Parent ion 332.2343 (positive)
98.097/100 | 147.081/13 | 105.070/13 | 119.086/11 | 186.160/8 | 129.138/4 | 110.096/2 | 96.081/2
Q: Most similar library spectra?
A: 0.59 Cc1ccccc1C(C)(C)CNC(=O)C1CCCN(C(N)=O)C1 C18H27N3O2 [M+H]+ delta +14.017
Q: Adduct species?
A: [M+H]+
Q: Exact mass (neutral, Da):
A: 331.2260
Q: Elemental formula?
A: C19H29N3O2
Q: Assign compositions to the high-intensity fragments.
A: 147.081 C10H11O+; 105.070 C8H9+; 98.097 C6H12N+
Q: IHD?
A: 7
Q: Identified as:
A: N-(2-{4-[(methylamino)methyl]piperidin-1-yl}-2-oxoethyl)-3-(4-methylphenyl)propanamide
Q: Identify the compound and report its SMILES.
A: CNCC1CCN(C(=O)CNC(=O)CCc2ccc(C)cc2)CC1
Q: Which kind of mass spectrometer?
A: Bruker timsTOF Pro 2
Q: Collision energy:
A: 40 eV
Q: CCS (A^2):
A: 168.9
